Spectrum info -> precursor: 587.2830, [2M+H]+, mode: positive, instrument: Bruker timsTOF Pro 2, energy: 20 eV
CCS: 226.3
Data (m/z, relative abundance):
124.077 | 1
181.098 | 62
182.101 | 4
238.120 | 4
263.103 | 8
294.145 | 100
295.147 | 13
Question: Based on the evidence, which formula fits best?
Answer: C14H19N3O4
Question: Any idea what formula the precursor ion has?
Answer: C28H39N6O8+
Question: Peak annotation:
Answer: 294.145 C14H20N3O4+; 263.103 C13H15N2O4+; 238.120 C11H16N3O3+; 181.098 C9H13N2O2+
Question: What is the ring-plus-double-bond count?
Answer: 7
Question: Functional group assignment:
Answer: amide; methoxy; benzene ring
Question: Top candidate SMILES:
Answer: c1cc(C(=O)NC)cc(NC(=O)CNC(=O)CC)c1OC
